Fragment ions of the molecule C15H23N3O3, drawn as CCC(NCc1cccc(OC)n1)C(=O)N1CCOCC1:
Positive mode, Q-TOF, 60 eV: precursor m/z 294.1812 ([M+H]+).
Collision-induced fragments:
77.039:0.55 [C6H5+]; 79.042:0.35 [C5H5N+]; 79.055:0.19; 92.050:0.27 [C6H6N+]; 94.066:0.35 [C6H8N+]; 107.037:0.39 [C6H5NO+]; 122.061:1.00 [C7H8NO+]; 146.061:0.07 [C9H8NO+]
